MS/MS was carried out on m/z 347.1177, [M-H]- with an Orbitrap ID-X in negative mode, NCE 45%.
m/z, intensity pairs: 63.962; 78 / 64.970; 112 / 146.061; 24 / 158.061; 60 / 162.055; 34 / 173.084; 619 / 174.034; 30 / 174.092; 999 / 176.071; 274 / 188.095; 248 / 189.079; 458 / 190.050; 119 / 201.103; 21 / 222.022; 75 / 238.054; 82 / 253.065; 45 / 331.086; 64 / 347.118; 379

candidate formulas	C16H20N4O3S (-1.8 ppm), C11H23F2N2O6P (-3.5 ppm), C15H25Cl2F3O (+4.4 ppm); 42 CHNOPSFCl formulas within 5 ppm
formula	C16H20N4O3S
smiles	Cn1ccc(CNS(=O)(=O)c2ccc3c(c2)C(C)(C)CC(=O)N3)n1
